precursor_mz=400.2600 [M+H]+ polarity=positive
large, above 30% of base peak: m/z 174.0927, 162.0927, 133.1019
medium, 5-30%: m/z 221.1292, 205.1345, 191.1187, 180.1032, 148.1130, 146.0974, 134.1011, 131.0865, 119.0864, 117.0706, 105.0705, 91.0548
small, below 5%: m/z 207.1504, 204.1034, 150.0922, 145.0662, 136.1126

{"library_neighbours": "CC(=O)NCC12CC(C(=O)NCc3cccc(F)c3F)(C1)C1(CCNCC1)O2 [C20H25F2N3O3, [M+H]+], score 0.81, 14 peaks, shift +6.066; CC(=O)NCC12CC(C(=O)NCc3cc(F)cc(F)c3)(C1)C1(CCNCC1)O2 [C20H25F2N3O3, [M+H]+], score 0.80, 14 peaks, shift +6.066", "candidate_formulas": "C18H36F3N3OS (-1.0 ppm), C23H33N3O3 (+1.3 ppm), C18H33F4N3O2 (+4.6 ppm), C18H39FNO5P (-5.7 ppm), C20H34F5NO (-8.3 ppm); 45 CHNOPSFCl formulas within 10 ppm", "formula": "C23H33N3O3", "fragments": "174.0927 C11H12NO+; 162.0927 C10H12NO+; 148.1130 C10H14N+; 133.1019 C10H13+; 119.0864 C9H11+", "groups": "amide; secondary amine; benzene ring; piperidine", "smiles": "c1(C)cc(C)cc(C(C)NC(=O)C23CC(CNC(C)=O)(C2)OC32CCNCC2)c1", "instrument": "Bruker timsTOF Pro 2", "collision_energy": "40 eV", "ccs": "203.8"}
